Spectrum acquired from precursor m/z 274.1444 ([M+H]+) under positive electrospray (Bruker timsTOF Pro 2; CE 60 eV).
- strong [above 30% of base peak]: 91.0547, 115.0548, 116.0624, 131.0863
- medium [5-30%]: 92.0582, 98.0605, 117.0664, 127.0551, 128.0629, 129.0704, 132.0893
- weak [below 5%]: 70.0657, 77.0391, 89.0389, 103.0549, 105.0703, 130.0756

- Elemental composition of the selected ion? C16H20NO3+
- Can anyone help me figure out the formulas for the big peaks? 131.0863 C10H11+; 129.0704 C10H9+; 128.0629 C10H8+; 127.0551 C10H7+; 116.0624 C9H8+; 115.0548 C9H7+; 98.0605 C5H8NO+; 91.0547 C7H7+
- Are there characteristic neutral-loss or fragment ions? 91.0547 = benzyl/tropylium, 77.0391 = phenyl, 70.0657 = pyrrolinium (proline/pyrrolidine immonium)
- MolecularFormula: C16H19NO3
- Double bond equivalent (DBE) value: 8
- What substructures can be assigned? carboxylic acid, amide, benzene ring, pyrrolidine
- What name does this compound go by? 1-[2-(2,3-dihydro-1H-inden-5-yl)acetyl]pyrrolidine-3-carboxylic acid
- Can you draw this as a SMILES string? O=C(O)C1CCN(C(=O)Cc2ccc3c(c2)CCC3)C1
